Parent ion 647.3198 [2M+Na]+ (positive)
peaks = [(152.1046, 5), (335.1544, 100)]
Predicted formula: C16H22F2N2O2. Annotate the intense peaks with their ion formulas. 152.1046 C7H15NNaO+. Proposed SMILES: C1(CCO)CCCCN1C(=O)NCCc1ccc(F)cc1F. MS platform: Bruker timsTOF Pro 2. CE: 40 eV. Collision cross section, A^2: 242.5.
